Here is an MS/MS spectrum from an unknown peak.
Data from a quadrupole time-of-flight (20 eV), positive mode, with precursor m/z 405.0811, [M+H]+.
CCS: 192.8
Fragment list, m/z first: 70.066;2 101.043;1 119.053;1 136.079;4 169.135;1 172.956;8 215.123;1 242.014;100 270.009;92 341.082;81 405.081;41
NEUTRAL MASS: 404.0728
PRECURSOR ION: C17H23Cl2N2O3S+
FRAGMENTS: 341.082 C16H19Cl2N2O2+; 270.009 C12H10Cl2NO2+; 242.014 C11H10Cl2NO+
FORMULA: C17H22Cl2N2O3S
RDBE: 7
GROUPS: amide, benzene ring, pyrrolidine, aryl chloride
SMILES: CC(CCS(C)=O)NC(=O)C1CCCN1C(=O)c1cc(Cl)cc(Cl)c1
